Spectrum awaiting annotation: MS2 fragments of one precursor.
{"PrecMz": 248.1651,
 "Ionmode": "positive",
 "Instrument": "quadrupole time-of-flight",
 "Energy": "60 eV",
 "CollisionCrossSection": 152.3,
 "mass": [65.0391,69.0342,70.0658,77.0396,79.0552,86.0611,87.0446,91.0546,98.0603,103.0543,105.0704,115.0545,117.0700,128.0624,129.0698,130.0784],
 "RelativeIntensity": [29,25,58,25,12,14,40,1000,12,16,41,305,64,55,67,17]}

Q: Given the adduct [M+H]+, what is the neutral mass? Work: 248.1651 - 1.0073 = 247.1578 Da.
Accurate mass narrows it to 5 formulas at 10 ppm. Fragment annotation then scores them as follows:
C12H22FNO3 -2.2 ppm, 10%
C15H21NO2 +2.4 ppm, 97%
C8H18FN7O +8.6 ppm, 38%
Most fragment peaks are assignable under C15H21NO2, so it is kept (+2.4 ppm, RDBE 6).
Fragment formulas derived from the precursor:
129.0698 C10H9+, loss of C5H13NO2
117.0700 C9H9+, loss of C6H13NO2
115.0545 C9H7+, loss of C6H15NO2
91.0546 C7H7+, loss of C8H15NO2; benzyl/tropylium
70.0658 C4H8N+, loss of C11H14O2; pyrrolinium (proline/pyrrolidine immonium)
Match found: C15H21NO2 / c1cccc(CC2CCCN2CCCC(=O)O)c1
